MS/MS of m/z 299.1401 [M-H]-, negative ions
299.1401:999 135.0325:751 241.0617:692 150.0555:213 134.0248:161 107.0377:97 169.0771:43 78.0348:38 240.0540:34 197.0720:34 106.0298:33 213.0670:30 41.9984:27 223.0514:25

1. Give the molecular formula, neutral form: C17H20N2O3
2. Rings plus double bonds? 9
3. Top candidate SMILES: CCCOc1ccc(CNC(=O)c2cccnc2)cc1OC
4. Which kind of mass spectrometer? Orbitrap ID-X, MSn scans merged into one pseudo-MS2
5. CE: stepped or merged NCE 20/30/40/60
